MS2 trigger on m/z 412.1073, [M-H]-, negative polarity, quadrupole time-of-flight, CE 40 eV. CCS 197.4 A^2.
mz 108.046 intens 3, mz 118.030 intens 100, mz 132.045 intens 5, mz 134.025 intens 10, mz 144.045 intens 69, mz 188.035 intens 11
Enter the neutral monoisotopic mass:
413.1142
Molecular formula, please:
C21H20ClN3O4
Which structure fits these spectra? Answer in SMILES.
O=C1Nc2ccccc2OC1CC(=O)N1CCN(C(=O)c2cccc(Cl)c2)CC1
Putative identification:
2-{2-[4-(3-chlorobenzoyl)piperazin-1-yl]-2-oxoethyl}-3,4-dihydro-2H-1,4-benzoxazin-3-one
